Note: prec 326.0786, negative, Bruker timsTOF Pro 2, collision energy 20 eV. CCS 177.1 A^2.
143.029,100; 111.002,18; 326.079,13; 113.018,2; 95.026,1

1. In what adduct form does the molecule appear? [M-H]-
2. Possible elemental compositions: C14H15F2N3O2S (+1.7 ppm), C15H16F2NO3P (+7.0 ppm), C15H14N5O2P (-8.1 ppm), C9H13F4N7S (-9.3 ppm); 69 CHNOPSFCl formulas within 10 ppm
3. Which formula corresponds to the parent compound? C14H15F2N3O2S
4. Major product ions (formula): 143.029 C5H7N2OS-; 111.002 C4H3N2S-
5. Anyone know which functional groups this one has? methoxy; urea; benzene ring; thiazole; aryl fluoride
6. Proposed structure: c1(NC(=O)NCCc2cc(F)ccc2F)nc(COC)cs1
7. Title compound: 1-[2-(2,5-difluorophenyl)ethyl]-3-[4-(methoxymethyl)-1,3-thiazol-2-yl]urea
